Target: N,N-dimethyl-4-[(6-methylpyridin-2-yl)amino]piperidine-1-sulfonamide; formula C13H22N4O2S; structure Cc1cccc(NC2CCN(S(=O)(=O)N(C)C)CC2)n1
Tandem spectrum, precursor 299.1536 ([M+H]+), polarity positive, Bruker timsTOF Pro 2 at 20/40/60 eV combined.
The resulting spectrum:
strong (>30%): 108.012 299.155
medium (5-30%): 84.081 92.050 109.076 137.038 191.085 254.096
Collision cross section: 163.0
